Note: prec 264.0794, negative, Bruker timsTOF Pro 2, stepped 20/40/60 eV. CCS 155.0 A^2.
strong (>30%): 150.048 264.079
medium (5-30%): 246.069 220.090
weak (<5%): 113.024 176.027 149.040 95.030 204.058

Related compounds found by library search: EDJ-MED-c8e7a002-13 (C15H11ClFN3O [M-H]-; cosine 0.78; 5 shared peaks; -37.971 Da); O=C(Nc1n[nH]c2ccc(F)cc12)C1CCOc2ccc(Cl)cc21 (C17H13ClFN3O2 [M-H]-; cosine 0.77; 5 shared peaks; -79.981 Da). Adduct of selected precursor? [M-H]-. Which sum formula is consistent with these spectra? C12H12FN3O3. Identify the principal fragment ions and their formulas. 246.069 C12H9FN3O2-, 220.090 C11H11FN3O-, 150.048 C7H5FN3-, 113.024 C5H5O3-. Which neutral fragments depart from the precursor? H2O (water) to 246.069, CO2 (carbon dioxide) to 220.090. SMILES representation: O=C(O)CCCC(=O)Nc1n[nH]c2cc(F)ccc12.
